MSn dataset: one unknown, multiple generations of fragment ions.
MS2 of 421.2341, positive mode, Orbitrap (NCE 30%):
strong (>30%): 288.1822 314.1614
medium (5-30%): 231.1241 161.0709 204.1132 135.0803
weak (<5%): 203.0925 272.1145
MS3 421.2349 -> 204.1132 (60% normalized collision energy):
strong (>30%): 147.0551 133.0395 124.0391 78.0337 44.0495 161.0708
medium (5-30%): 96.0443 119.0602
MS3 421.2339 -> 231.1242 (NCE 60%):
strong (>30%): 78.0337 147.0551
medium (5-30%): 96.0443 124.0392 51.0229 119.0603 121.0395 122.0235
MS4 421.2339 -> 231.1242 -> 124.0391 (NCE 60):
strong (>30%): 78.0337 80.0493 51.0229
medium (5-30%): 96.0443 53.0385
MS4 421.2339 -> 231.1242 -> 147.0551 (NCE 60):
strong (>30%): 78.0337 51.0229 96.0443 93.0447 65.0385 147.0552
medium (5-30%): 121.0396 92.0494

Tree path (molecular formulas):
C23H29N6O2+ -(C12H15N3O)-> C11H14N3O+
C23H29N6O2+ -(C11H14N2O)-> C12H15N4O+ -(C4H8N2)-> C8H7N2O+
Adduct	[M+H]+
Formula	C23H28N6O2
Smiles	CC(C)c1noc(-c2cccnc2N2CCCN(C(=O)NCc3ccccc3)CC2)n1
Name	N-BENZYL-4-{3-[3-(PROPAN-2-YL)-1,2,4-OXADIAZOL-5-YL]PYRIDIN-2-YL}-1,4-DIAZEPANE-1-CARBOXAMIDE
